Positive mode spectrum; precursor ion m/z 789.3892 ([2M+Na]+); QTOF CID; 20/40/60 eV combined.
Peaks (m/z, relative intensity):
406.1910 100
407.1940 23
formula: C22H26FN3O2
